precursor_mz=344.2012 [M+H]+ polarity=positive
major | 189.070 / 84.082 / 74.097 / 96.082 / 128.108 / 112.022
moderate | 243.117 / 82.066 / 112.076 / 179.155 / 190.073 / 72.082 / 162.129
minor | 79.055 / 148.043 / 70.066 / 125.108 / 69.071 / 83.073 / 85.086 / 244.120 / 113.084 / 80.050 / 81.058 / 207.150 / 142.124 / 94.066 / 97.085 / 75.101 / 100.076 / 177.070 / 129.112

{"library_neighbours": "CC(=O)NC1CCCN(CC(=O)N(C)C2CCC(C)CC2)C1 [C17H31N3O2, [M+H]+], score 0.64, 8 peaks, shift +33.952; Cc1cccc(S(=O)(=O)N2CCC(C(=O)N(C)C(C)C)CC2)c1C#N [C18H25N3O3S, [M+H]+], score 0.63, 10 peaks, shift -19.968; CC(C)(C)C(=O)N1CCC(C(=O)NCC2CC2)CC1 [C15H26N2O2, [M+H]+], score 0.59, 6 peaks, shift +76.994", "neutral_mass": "343.1930", "formula": "C16H29N3O3S", "smiles": "CCN(CC)C(=O)C1CCN(S(=O)(=O)CC(C)(C)CC#N)CC1", "name": "1-(3-cyano-2,2-dimethylpropanesulfonyl)-N,N-diethylpiperidine-4-carboxamide", "instrument": "Bruker timsTOF Pro 2", "collision_energy": "40 eV", "ccs": "180.1"}
